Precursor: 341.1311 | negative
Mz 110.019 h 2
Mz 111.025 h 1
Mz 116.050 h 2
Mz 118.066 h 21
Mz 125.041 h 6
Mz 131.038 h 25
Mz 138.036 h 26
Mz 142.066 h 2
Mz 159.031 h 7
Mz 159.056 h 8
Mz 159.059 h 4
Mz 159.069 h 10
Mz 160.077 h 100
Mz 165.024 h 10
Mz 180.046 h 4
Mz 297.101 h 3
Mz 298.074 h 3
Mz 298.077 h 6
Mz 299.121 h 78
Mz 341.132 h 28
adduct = [M-H]-
candidate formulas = C19H19FN2O3 (+1.2 ppm), C9H17F3N8O3 (+2.4 ppm), C15H28Cl2O4 (+5.6 ppm); 63 CHNOPSFCl formulas within 10 ppm
formula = C19H19FN2O3
fragments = 299.121 C17H16FN2O2-; 165.024 C8H4FNO2-; 160.077 C10H10NO-; 138.036 C7H5FNO-; 118.066 C8H8N-
smiles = COc1cc(F)cc(CNC(=O)c2ccc3c(c2)CCCC(=O)N3)c1
instrument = Bruker timsTOF Pro 2
collision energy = 40 eV
ccs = 189.9
